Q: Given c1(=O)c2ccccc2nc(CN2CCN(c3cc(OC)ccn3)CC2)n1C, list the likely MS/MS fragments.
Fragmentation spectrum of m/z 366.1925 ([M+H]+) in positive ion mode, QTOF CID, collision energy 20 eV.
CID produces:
| m/z | rel. int. |
|---|---|
| 151.087 | 34 |
| 177.103 | 4 |
| 206.129 | 78 |
| 366.193 | 100 |
CCS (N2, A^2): 188.8
